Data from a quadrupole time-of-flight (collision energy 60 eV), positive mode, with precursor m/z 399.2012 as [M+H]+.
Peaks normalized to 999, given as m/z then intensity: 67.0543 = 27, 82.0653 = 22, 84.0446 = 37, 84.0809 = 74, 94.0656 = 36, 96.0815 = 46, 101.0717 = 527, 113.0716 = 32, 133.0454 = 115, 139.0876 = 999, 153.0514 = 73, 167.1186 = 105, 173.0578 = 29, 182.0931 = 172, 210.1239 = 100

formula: C19H25F3N4O2
rdbe: 8
groups: urea; benzene ring; piperidine; trifluoromethyl
smiles: O=C(NCc1ccccc1CC(F)(F)F)N1CCC(N2CCCNC2=O)CC1
